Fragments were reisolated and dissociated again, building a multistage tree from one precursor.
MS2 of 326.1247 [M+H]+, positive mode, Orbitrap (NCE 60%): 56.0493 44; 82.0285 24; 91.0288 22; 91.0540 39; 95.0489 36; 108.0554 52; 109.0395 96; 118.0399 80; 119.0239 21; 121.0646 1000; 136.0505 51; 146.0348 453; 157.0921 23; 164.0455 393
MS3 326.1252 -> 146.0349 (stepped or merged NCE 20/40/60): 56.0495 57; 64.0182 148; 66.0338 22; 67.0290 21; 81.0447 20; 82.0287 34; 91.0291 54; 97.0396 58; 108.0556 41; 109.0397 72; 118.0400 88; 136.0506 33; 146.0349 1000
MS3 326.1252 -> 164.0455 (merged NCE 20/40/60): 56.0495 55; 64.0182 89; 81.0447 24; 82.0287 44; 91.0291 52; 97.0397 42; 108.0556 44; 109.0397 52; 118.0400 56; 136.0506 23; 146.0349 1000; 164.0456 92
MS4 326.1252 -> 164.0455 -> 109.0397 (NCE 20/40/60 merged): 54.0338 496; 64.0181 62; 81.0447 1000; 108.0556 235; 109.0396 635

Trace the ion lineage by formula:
C16H16N5O3+ -(C9H12N2O2)-> C7H4N3O+
formula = C16H15N5O3
smiles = COc1ccc(CNC(=O)c2ccnc3c(C(N)=O)cnn23)cc1
